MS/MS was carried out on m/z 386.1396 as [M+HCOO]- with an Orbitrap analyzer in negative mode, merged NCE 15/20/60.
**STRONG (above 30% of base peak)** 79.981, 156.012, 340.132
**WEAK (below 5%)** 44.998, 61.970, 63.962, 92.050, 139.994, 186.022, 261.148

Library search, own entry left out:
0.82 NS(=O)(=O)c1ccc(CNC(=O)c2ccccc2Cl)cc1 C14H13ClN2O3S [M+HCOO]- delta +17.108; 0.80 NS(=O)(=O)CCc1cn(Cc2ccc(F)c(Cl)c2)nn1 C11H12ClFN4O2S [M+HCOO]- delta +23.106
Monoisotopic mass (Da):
341.1409
State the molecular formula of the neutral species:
C15H23N3O4S
What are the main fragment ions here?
340.132 C15H22N3O4S-, 156.012 C6H6NO2S-, 79.981 H2NO2S-, 61.970 NOS-
From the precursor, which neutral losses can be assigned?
CH2O2 (formic acid from the adduct) to 340.132
Groups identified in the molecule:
amide, methoxy, tertiary amine, sulfonamide, benzene ring, pyrrolidine
Record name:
Levosulpiride
Any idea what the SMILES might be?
CCN1CCCC1CNC(=O)c1cc(S(N)(=O)=O)ccc1OC
